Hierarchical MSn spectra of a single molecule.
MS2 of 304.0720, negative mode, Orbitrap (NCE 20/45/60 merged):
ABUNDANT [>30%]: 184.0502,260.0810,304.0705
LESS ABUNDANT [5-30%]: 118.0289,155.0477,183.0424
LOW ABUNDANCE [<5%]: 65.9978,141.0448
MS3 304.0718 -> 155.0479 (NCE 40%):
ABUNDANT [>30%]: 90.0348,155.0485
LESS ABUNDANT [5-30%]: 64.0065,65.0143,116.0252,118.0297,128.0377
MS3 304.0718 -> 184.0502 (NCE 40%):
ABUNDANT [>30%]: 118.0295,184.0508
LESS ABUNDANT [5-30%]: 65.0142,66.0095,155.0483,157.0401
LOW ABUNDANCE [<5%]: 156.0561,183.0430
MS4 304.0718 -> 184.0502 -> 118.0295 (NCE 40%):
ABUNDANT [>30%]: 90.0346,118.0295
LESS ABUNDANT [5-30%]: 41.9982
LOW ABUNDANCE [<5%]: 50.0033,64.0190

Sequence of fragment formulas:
C17H10N3O3- -(C8H5O3)-> C9H5N3-
C17H10N3O3- -(C7H4O2)-> C10H6N3O- -(C3H2N2)-> C7H4NO-
ADDUCT: [M-H]-
FORMULA: C17H11N3O3
CLASS: Benzenoids > Benzene and substituted derivatives > Benzoic acids and derivatives
SMILES: c1cc(Nc2ncnc3c2oc2ccccc23)cc(C(=O)O)c1
